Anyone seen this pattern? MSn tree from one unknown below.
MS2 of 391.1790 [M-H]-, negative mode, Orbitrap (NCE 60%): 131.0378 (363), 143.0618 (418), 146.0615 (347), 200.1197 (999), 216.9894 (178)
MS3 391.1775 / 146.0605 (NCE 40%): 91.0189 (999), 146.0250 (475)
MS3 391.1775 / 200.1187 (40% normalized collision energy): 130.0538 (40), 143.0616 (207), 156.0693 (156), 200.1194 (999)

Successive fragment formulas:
C22H23N4O3-, minus C13H15N3O2 gives C9H8NO-
C22H23N4O3-, minus C10H9NO3 gives C12H14N3-
Formula	C22H24N4O3
Smiles	c12ncccc1c(C1CCN(C(=O)CNC(=O)c3cccc(OC)c3)CC1)c[nH]2
